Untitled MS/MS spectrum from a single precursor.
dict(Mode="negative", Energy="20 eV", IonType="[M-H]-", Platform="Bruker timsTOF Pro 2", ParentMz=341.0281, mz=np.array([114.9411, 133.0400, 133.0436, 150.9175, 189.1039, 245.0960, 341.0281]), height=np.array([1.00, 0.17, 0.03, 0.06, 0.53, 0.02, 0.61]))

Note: [M-H]- assumed; M = 341.0281 + 1.0073 = 342.0354 Da.
Q: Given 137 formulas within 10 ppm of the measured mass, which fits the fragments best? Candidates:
C14H16ClN2O2PS -1.4 ppm, 99%
C15H16Cl2N2OS -1.9 ppm, 99%
C11H19O6PS2 -2.0 ppm, 87%
Result: C15H16Cl2N2OS (-1.9 ppm, RDBE 8). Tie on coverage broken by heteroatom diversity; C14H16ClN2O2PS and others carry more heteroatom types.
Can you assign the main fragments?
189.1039 C11H13N2O-, loss of C4H2Cl2S
150.9175 C4HCl2S-, loss of C11H14N2O
133.0400 C7H5N2O-, loss of C8H10Cl2S
114.9411 C4ClS-, loss of C11H15ClN2O
The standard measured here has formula C15H16Cl2N2OS and structure CC(C)(C)Nc1ccccc1NC(=O)c1cc(Cl)sc1Cl.
